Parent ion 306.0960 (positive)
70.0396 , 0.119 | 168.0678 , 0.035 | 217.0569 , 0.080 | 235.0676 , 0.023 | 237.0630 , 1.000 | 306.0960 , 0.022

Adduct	[M+H]+
Formula	C14H10F3N5
Fragments	237.0630 C12H8F3N2+; 217.0569 C12H7F2N2+; 70.0396 C2H4N3+
Smiles	FC(F)(F)c1cccc(-n2cccc2C=Nn2cnnc2)c1
Instrument	Orbitrap ID-X
Collision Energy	NCE 20%
